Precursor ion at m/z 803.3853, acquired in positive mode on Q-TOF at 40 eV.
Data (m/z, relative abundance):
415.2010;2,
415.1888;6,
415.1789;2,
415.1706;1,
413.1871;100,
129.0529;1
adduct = [2M+Na]+
neutral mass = 390.1977
precursor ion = C42H60N4NaO6S2+
fragments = 413.1871 C21H30N2NaO3S+
formula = C21H30N2O3S
rdbe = 8
groups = amide, piperidine, thiophene
smiles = CC(=O)N(Cc1ccsc1)C1CC12CCN(C(=O)CCOCC1CC1)CC2
name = N-{6-[3-(cyclopropylmethoxy)propanoyl]-6-azaspiro[2.5]octan-1-yl}-N-[(thiophen-3-yl)methyl]acetamide
